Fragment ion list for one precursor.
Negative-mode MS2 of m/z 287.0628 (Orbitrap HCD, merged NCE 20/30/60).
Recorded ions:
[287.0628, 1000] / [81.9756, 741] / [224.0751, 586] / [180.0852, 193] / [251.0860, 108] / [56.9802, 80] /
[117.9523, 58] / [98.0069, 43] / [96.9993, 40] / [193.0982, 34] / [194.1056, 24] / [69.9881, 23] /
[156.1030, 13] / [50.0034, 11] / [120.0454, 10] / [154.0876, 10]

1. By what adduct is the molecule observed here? [M-H]-
2. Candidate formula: C12H17ClN2O2S
3. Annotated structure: CCC1(C(=O)O)CCN(Cc2ncc(Cl)s2)CC1
